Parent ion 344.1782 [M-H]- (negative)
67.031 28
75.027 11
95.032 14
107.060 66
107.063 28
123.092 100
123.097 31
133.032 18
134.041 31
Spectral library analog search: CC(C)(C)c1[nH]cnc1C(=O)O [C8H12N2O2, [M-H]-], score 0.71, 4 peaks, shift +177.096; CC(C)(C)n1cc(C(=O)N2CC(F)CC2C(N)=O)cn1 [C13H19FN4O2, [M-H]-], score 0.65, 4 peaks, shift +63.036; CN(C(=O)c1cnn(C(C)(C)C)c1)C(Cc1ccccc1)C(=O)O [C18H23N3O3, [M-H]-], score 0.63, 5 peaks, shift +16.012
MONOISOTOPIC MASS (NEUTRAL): 345.1853
Based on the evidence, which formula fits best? C19H24FN3O2
Functional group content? amide; benzene ring; pyrazole; aryl fluoride
Suggested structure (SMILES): CC(C)(C)n1cc(C(=O)NC2(c3cccc(F)c3)CCOCC2)cn1
Which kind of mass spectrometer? Bruker timsTOF Pro 2
Energy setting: 60 eV
Collision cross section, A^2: 190.5
